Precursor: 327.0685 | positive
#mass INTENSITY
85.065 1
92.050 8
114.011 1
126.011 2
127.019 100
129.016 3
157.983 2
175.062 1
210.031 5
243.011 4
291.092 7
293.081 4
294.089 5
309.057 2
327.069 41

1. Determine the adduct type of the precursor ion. [M+H]+
2. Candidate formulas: C10H16ClFN4O3S (-1.1 ppm), C13H15ClN4O2S (+2.5 ppm), C11H8F6N4O (+3.0 ppm), C13H9F3N4O3 (-4.5 ppm); 96 CHNOPSFCl formulas within 10 ppm
3. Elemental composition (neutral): C13H15ClN4O2S
4. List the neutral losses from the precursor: ClH (hydrogen chloride) to 291.092
5. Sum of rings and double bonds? 8
6. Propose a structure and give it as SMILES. O=c1[nH]nc(SCc2ccncc2Cl)n1CC1CCCO1
7. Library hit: 3-{[(3-chloropyridin-4-yl)methyl]sulfanyl}-4-[(oxolan-2-yl)methyl]-4,5-dihydro-1H-1,2,4-triazol-5-one
8. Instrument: Bruker timsTOF Pro 2
9. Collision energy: 20/40/60 eV combined
10. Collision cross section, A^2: 167.7
